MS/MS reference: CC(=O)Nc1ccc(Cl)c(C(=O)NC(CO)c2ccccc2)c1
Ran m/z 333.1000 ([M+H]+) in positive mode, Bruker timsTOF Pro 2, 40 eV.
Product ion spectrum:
Dominant [above 30% of base peak]: [103.055 [C8H7+]; 196.017 [C9H7ClNO2+]]
Intermediate [5-30%]: [121.066 [C8H9O+]; 128.027 [C6H7ClN+]; 168.022 [C8H7ClNO+]]
Collision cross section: 178.9
